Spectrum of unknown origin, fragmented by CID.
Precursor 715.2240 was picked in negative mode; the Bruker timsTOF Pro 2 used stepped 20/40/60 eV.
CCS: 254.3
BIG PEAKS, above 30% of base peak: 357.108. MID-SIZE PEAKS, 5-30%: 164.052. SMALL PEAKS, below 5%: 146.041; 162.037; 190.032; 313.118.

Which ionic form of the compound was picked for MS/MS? [2M-H]-
Which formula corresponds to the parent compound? C19H19FN2O2S
Functional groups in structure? amide; lactam; benzene ring; thiophene; aryl fluoride
SMILES: Cc1c(NC(=O)C2CC(=O)Nc3cc(F)ccc32)sc2c1CCCC2
What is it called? 7-fluoro-N-(3-methyl-4,5,6,7-tetrahydro-1-benzothiophen-2-yl)-2-oxo-1,2,3,4-tetrahydroquinoline-4-carboxamide
